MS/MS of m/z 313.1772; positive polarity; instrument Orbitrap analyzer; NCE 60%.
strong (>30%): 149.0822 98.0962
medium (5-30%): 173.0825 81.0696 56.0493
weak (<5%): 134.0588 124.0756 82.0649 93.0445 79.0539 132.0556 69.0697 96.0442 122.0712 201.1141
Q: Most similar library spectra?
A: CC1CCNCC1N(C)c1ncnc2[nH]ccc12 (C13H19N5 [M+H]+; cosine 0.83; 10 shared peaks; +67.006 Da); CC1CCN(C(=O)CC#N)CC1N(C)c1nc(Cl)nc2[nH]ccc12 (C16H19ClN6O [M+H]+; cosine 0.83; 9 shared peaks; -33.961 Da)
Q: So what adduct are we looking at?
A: [M+H]+
Q: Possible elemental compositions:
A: C16H20N6O (+0.2 ppm), C11H20F4N6 (+4.4 ppm), C15H24N2O5 (+4.5 ppm); 15 CHNOPSFCl formulas within 5 ppm
Q: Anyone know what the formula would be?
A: C16H20N6O
Q: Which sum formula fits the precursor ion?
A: C16H21N6O+
Q: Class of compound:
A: N-acylpiperidines
Q: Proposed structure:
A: CC1CCN(C(=O)CC#N)CC1N(C)c1ncnc2[nH]ccc12
Q: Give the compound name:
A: Tofacitinib
